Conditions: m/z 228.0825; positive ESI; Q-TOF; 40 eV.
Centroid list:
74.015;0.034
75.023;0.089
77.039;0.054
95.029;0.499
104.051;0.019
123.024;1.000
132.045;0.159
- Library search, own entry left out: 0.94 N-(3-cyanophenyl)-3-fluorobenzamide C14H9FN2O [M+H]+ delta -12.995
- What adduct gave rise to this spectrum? [M+H-CH3OH]+
- Formula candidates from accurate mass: C10H17F4NS (-1.3 ppm), C9H20Cl2FN3 (-1.5 ppm), C15H14FNO2 (+2.2 ppm), C7H18FN3O4S (+4.8 ppm); 16 CHNOPSFCl formulas within 10 ppm
- what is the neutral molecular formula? C15H14FNO2
- Can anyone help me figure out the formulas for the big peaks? 132.045 C8H6NO+, 123.024 C7H4FO+, 95.029 C6H4F+, 77.039 C6H5+, 75.023 C6H3+
- Which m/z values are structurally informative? 77.039 = phenyl
- Give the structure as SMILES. COCc1ccc(NC(=O)c2ccccc2F)cc1
